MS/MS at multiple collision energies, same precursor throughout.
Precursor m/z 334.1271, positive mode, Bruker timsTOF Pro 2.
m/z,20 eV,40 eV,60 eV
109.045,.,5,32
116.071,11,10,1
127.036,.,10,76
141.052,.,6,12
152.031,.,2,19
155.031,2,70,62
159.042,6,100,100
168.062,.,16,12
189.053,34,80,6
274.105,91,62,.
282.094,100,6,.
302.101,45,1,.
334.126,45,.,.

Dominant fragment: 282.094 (C14H14F2NO3+) at low energy, 159.042 (C8H6F3+) at high energy.
{"adduct": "[M+H]+", "fragments": "302.101 C14H15F3NO3+; 282.094 C14H14F2NO3+; 274.105 C13H15F3NO2+; 189.053 C9H8F3O+; 168.062 C9H8F2N+; 159.042 C8H6F3+; 155.031 C8H5F2O+; 141.052 C8H7F2+", "formula": "C15H18F3NO4", "smiles": "COC(C(=O)N1CC(O)CC1CO)c1ccccc1C(F)(F)F"}
